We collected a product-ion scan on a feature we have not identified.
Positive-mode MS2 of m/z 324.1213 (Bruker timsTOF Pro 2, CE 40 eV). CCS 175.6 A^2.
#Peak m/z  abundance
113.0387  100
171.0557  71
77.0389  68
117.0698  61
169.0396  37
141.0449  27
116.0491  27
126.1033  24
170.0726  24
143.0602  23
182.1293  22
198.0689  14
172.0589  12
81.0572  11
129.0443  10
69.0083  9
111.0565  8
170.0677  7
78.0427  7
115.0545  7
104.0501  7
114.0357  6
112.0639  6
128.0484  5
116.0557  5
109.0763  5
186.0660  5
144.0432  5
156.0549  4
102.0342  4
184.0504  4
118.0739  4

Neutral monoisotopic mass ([M+H]+): 324.1213 - 1.0073 = 323.1140 Da
Considering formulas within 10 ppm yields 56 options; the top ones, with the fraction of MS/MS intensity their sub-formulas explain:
C12H14FN7O3 -0.6 ppm, 100%
C13H18N5O3P -2.2 ppm, 100%
C14H18ClN5O2 -2.7 ppm, 92%
C15H13N7O2 +2.9 ppm, 99%
C12H17N7O2S -7.5 ppm, 99%
Coverage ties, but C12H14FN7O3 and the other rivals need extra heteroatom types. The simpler C15H13N7O2 is right (+2.9 ppm; RDBE 13).
My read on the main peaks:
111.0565 C5H7N2O+, loss of C10H7N5O
77.0389 C6H5+, loss of C9H9N7O2; phenyl
69.0083 C2HN2O+, loss of C13H13N5O
Fragment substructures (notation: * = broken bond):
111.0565 *Cc1nc(CC)no1
77.0389 *c1ccccc1
69.0083 *c1noc(*)n1
Everything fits CCc1noc(Cn2nnc3c(cnn3-c3ccccc3)c2=O)n1, a C15H13N7O2 molecule.
